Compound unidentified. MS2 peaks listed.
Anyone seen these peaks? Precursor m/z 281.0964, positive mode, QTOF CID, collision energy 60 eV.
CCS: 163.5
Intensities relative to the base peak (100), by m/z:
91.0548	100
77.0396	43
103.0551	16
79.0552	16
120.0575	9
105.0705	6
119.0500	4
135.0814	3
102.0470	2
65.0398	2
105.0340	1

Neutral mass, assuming [M+H]+: 281.0964 - 1.0073 = 280.0891 Da.
Mass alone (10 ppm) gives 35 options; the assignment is C13H16N2O3S, error +3.4 ppm, RDBE 7.
Taking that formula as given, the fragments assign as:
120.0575 C8H8O+, loss of C5H9N2O2S
119.0500 C8H7O+, loss of C5H10N2O2S
105.0705 C8H9+, loss of C5H8N2O3S
103.0551 C8H7+, loss of C5H10N2O3S
91.0548 C7H7+, loss of C6H10N2O3S
77.0396 C6H5+, loss of C7H12N2O3S; phenyl
Substructures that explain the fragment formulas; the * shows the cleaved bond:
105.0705 *c1cc(*)c(C)cc1C
103.0551 *c1cc(*)c(C)cc1C
The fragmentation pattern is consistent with COc1cc(S(=O)(=O)n2cnc(C)c2)c(C)cc1C, formula C13H16N2O3S.
